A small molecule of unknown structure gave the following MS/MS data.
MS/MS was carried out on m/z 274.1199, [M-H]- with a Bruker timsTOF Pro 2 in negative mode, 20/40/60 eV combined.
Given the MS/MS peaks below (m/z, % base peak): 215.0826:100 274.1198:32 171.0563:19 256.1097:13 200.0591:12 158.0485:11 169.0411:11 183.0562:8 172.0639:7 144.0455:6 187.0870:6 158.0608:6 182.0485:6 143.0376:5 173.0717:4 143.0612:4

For [M-H]- the neutral molecule weighs 274.1199 + 1.0073 = 275.1272.
Within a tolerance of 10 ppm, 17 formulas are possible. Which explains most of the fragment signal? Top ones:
C6H19ClFN7O2 -0.4 ppm, 72%
C14H17N3O3 +0.7 ppm, 100%
C8H18N7O2P +4.4 ppm, 94%
C14H17N3O3 (+0.7 ppm, RDBE 8) gives the best fit to the product ions.
Main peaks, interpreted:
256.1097 C14H14N3O2-, loss of water (H2O)
215.0826 C12H11N2O2-, loss of C2H5NO
200.0591 C11H8N2O2-, loss of C3H8NO
183.0562 C11H7N2O-, loss of C3H9NO2
171.0563 C10H7N2O-, loss of C4H9NO2
169.0411 C10H5N2O-, loss of C4H11NO2
158.0485 C9H6N2O-, loss of C5H10NO2
Pretty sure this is 2-hydroxy-3-[(6-methoxyquinolin-4-yl)amino]-N-methylpropanamide, C14H17N3O3, SMILES c1cnc2ccc(OC)cc2c1NCC(O)C(=O)NC.
